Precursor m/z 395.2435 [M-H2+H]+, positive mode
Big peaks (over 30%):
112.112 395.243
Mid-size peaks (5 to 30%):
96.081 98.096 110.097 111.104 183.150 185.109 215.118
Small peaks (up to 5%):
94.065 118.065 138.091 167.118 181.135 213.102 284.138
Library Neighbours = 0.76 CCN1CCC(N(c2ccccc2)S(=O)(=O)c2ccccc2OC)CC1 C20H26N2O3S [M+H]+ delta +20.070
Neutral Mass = 396.2525
Candidate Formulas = C13H30F2N10O2 (-0.6 ppm), C23H32N4O2 (-1.6 ppm), C23H37FO2S (+5.2 ppm), C19H38ClFN2O3 (-9.1 ppm); 41 CHNOPSFCl formulas within 10 ppm
Formula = C23H32N4O2
Precursor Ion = C23H31N4O2+
Smiles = Cc1nn(-c2ccccc2)c(C)c1C1COCCN1C(=O)CN1CCC(C)(C)C1
Instrument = Bruker timsTOF Pro 2
Collision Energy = 20/40/60 eV combined
Ccs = 198.4
